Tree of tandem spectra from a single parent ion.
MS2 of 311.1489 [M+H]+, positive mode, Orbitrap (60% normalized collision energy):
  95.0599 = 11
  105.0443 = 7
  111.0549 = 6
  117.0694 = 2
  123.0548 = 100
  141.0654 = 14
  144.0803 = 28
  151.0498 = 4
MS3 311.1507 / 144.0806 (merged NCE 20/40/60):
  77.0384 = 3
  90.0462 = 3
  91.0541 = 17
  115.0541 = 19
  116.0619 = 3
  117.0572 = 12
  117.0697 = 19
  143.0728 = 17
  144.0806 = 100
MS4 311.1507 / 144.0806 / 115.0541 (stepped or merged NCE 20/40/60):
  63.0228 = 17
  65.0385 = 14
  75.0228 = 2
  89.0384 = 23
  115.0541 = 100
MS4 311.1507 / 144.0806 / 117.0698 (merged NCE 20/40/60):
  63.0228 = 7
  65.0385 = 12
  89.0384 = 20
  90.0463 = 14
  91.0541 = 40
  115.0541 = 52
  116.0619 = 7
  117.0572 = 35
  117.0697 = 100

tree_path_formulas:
C17H19N4O2+, minus C7H9N3O2 gives C10H10N+, minus CH3N gives C9H7+
C17H19N4O2+, minus C7H9N3O2 gives C10H10N+, minus CHN gives C9H9+
Proposed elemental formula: C17H18N4O2
Inferred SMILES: Cc1ccc(=O)n(CC(=O)NCCc2c[nH]c3ccccc23)n1
